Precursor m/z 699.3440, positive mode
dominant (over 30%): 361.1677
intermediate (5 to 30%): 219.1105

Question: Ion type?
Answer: [2M+Na]+
Question: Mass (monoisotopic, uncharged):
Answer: 338.1776
Question: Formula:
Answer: C16H26N4O2S
Question: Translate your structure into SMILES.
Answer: Cc1ncc(CN(C)C(=O)NCCC(=O)N2CCCCCC2)s1
Question: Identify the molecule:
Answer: 1-[3-(azepan-1-yl)-3-oxopropyl]-3-methyl-3-[(2-methyl-1,3-thiazol-5-yl)methyl]urea
Question: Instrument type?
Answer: Bruker timsTOF Pro 2
Question: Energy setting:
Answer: 60 eV
Question: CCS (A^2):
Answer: 254.0
